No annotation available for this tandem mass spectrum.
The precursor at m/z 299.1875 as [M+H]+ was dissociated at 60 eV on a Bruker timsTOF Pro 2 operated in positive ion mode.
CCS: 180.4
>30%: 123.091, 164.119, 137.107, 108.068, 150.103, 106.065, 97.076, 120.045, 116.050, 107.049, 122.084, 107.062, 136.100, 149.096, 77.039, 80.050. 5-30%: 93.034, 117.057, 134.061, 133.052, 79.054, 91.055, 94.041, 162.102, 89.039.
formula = C17H22N4O
smiles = C1CN(c2ccc(O)cc2)CCN1c1cc(CC)nc(C)n1
